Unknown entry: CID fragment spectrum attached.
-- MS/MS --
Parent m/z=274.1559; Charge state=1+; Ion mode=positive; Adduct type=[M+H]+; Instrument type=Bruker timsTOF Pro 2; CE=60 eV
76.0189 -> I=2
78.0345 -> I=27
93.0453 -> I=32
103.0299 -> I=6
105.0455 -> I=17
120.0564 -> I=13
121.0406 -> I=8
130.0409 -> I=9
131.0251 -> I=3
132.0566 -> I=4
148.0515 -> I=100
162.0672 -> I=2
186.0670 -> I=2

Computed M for [M+H]+: 274.1559 - 1.0073 = 273.1486
A 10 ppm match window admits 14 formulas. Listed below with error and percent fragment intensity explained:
C8H19N9S +0.8 ppm, 40%
C15H19N3O2 +3.3 ppm, 99%
C8H16FN9O +8.9 ppm, 45%
C10H17F2N7 -10.0 ppm, 40%
Fragment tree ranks C15H19N3O2 first (+3.3 ppm, RDBE 8).
Annotated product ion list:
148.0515 C7H6N3O+, loss of C8H14O
132.0566 C7H6N3+, loss of C8H14O2
131.0251 C7H3N2O+, loss of C8H17NO
130.0409 C7H4N3+, loss of C8H16O2
120.0564 C6H6N3+, loss of C9H14O2
Substructure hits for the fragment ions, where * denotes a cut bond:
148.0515 *n1cnc2cnccc2c1=O
This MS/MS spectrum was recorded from O=c1c2ccncc2ncn1CC(O)CC1CCCC1, which has the formula C15H19N3O2.
